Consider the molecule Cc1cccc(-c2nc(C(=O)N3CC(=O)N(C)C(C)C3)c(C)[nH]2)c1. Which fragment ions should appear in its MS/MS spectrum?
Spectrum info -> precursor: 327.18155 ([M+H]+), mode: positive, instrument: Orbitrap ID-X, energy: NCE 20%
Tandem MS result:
217.09733  100
327.18162  45 [C18H23N4O2+]
166.06123  17 [C7H8N3O2+]
199.08723  9 [C12H11N2O+]
192.11362  6 [C10H14N3O+]
140.08186  5
195.08786  4 [C8H11N4O2+]
145.10136  3
